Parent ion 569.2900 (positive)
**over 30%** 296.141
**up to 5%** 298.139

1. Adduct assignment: [2M+Na]+
2. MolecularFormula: C12H23N3O2S
3. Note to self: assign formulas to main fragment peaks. 296.141 C12H23N3NaO2S+
4. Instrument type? Bruker timsTOF Pro 2
5. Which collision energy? 20 eV
6. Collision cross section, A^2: 240.8
